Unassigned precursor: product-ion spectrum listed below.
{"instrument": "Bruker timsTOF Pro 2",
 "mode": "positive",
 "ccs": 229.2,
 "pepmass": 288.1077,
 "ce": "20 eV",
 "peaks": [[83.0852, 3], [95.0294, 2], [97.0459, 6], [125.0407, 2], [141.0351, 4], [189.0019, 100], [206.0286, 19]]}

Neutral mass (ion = [M+H]+): 288.1077 - 1.0073 = 287.1004 Da.
28 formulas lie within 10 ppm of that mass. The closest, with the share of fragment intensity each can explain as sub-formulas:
C13H16ClF2N3 +1.2 ppm, 100%
C11H12F3N5O +3.6 ppm, 97%
C13H18FNO3S +4.5 ppm, 100%
Coverage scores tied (C13H18FNO3S, C13H16ClF2N3); formula set to C13H18FNO3S (+4.5 ppm, RDBE 5).
Diagnostic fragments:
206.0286 C7H9FNO3S+, loss of C6H10
189.0019 C7H6FO3S+, loss of C6H13N
97.0459 C6H6F+, loss of C7H13NO3S
The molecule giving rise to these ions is COc1ccc(F)cc1S(=O)(=O)NC1CCCCC1 (C13H18FNO3S).
